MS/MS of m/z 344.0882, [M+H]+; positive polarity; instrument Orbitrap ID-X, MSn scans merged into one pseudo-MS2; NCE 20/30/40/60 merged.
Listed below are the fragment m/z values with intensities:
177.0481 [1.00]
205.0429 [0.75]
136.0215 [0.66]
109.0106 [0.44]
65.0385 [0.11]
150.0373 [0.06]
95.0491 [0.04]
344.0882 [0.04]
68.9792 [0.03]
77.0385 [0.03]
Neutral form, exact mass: 343.0813
What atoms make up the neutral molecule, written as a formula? C17H17N3OS2
Give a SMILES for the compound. CSc1ccccc1NC(=O)CN(C)c1nc2ccccc2s1
